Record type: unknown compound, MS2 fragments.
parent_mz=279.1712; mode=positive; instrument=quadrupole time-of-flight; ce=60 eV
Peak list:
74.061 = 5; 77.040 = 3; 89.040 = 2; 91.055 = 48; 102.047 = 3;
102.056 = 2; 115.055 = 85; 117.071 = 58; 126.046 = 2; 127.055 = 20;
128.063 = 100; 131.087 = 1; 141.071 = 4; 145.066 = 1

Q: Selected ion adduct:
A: [M+H]+
Q: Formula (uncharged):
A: C15H22N2O3
Q: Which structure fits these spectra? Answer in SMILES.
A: CN(CCO)C(=O)NC1CCOC(c2ccccc2)C1
